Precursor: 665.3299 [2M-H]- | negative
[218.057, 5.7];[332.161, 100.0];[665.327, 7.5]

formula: C17H23N3O4
rdbe: 8
smiles: CCCC(O)(CCC)CC(=O)Nc1cccc(-c2noc(=O)[nH]2)c1
instrument: Bruker timsTOF Pro 2
collision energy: 20 eV
ccs: 274.4
